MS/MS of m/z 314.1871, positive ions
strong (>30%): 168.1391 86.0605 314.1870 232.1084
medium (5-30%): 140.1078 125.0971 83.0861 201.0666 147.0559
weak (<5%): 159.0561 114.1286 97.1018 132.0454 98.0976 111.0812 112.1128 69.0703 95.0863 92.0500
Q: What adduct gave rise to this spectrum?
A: [M+H]+
Q: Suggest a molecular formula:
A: C18H23N3O2
Q: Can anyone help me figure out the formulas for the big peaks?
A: 232.1084 C12H14N3O2+; 168.1391 C10H18NO+; 140.1078 C8H14NO+; 125.0971 C8H13O+; 86.0605 C4H8NO+
Q: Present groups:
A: amide; benzene ring
Q: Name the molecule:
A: N-methyl-N-[1-(1-methylcyclopropyl)ethyl]-3-(4-oxo-1,4-dihydrocinnolin-1-yl)propanamide
Q: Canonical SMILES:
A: c12ccccc1n(CCC(=O)N(C)C(C)C1(C)CC1)ncc2=O
Q: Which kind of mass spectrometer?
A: Bruker timsTOF Pro 2
Q: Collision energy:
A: 20/40/60 eV combined
Q: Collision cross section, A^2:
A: 176.6
